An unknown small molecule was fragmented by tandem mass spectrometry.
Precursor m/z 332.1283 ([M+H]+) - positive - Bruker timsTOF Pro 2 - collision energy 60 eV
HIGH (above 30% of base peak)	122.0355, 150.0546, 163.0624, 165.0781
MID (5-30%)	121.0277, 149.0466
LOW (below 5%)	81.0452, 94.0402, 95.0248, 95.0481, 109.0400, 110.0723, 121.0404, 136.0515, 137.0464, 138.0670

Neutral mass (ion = [M+H]+): 332.1283 - 1.0073 = 331.1210 Da.
61 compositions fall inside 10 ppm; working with C16H18ClN5O (+3.1 ppm; RDBE 10).
Here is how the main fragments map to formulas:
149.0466 C6H5N4O+, loss of C10H14ClN
122.0355 C5H4N3O+, loss of C11H15ClN2
Taken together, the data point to c1nc(N(C)C)ncc1NC(=O)N1CCc2cc(Cl)ccc2C1 (C16H18ClN5O).
